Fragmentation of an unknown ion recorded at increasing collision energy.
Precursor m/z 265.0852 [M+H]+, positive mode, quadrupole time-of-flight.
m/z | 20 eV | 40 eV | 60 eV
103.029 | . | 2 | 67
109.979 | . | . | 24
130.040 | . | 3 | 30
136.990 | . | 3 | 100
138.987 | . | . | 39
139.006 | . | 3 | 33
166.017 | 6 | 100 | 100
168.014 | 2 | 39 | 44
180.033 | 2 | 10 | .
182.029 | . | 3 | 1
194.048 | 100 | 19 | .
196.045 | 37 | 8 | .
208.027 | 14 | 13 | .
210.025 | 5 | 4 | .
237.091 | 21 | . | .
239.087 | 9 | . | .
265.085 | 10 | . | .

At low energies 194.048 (C9H9ClN3+) dominates the spectrum; 166.017 (C7H5ClN3+) does so at high energies.
Annotate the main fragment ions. 237.091 C11H14ClN4+; 208.027 C9H7ClN3O+; 194.048 C9H9ClN3+; 180.033 C8H7ClN3+; 166.017 C7H5ClN3+; 139.006 C6H4ClN2+; 136.990 C6H2ClN2+; 130.040 C7H4N3+
Proposed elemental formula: C12H13ClN4O
Propose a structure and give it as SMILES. CC1C(=O)NCCCN1c1ncc(C#N)cc1Cl
